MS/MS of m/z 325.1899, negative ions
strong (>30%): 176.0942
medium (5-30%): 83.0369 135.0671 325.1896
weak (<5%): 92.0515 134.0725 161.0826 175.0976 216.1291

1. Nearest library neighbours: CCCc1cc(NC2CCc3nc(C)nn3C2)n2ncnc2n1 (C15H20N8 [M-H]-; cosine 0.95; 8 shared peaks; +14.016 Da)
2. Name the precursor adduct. [M-H]-
3. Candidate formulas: C13H31N2O5P (+0.4 ppm), C16H22N8 (+1.3 ppm), C10H27ClN8O2 (+8.1 ppm); 26 CHNOPSFCl formulas within 10 ppm
4. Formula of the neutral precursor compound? C16H22N8
5. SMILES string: CCCc1cc(NC2CCc3nc(CC)nn3C2)n2ncnc2n1
6. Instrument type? Bruker timsTOF Pro 2
7. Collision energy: 40 eV
8. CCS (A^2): 189.3
